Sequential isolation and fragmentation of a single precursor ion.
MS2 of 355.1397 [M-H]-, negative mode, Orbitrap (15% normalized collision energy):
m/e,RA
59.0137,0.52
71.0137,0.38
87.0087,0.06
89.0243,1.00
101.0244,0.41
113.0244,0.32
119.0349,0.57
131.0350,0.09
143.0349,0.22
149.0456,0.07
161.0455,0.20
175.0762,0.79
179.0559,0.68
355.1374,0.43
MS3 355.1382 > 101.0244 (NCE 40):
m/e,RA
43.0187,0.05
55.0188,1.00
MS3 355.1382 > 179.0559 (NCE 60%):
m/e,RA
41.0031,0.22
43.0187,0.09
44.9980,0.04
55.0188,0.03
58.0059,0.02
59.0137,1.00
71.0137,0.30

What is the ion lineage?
C17H23O8- -(C13H18O5)-> C4H5O3-
C17H23O8- -(C11H12O2)-> C6H11O6-
Formula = C17H24O8
Class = Fatty Acyls / Fatty acyl glycosides
Smiles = C(Cc1ccccc1)C(CC(=O)O)OC1OC(CO)C(O)C(O)C1O
Main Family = Lamiaceae
